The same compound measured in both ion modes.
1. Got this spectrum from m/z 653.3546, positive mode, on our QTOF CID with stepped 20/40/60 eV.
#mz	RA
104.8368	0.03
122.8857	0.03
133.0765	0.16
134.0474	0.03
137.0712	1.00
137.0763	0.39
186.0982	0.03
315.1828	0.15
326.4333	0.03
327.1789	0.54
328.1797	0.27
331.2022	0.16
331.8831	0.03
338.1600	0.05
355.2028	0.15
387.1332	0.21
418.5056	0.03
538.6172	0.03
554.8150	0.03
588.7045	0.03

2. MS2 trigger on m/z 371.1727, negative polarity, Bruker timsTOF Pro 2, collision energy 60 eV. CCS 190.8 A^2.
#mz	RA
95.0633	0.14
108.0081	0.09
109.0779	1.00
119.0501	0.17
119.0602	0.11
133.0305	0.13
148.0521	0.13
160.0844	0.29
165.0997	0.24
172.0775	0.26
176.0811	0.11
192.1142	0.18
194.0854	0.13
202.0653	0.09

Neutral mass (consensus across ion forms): 326.1737 from 653.3546 as [2M+H]+, 326.1745 from 371.1727 as [M+HCOO]-
Q: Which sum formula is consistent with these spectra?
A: C18H22N4O2
Q: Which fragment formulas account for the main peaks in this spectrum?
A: from the [2M+H]+ precursor, 315.1828 C17H23N4O2+, 137.0712 C7H9N2O+, 133.0765 C8H9N2+
Q: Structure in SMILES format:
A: CCc1nn(C)cc1C(=O)NC1CCC(=O)NC1c1ccccc1
